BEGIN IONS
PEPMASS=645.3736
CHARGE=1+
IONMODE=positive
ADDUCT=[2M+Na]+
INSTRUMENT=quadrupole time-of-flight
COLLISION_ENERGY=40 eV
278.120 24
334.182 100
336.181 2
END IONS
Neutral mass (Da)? 311.1919
Suggest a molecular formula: C17H29NO2S
What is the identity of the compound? N-[2-(2-methylpropane-2-sulfinyl)ethyl]adamantane-1-carboxamide
Tentative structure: CC(C)(C)S(=O)CCNC(=O)C12CC3CC(CC(C3)C1)C2
